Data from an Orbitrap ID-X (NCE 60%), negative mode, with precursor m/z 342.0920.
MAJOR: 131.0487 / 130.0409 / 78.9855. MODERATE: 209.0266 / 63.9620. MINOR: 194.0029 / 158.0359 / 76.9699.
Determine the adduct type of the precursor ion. [M-H]-
Assigned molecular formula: C17H17N3O3S
Proposed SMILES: o1nc(-c2ccc(NS(C)(=O)=O)cc2)nc1C(C)c1ccccc1
